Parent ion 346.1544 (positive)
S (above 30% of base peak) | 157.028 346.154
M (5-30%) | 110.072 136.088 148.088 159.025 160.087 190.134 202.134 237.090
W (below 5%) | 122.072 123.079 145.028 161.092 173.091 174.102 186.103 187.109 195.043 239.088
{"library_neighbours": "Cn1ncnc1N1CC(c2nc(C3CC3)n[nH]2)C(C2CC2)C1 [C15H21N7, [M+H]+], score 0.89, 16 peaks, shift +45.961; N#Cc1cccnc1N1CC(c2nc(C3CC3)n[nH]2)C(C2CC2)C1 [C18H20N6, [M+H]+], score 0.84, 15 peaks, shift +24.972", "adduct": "[M+H]+", "formula": "C16H20ClN7", "fragments": "202.134 C12H16N3+; 190.134 C11H16N3+; 157.028 C5H6ClN4+", "rdbe": "10", "smiles": "Nc1ncnc(N2CC(c3nc(C4CC4)n[nH]3)C(C3CC3)C2)c1Cl", "instrument": "Bruker timsTOF Pro 2", "collision_energy": "stepped 20/40/60 eV", "ccs": "187.8"}
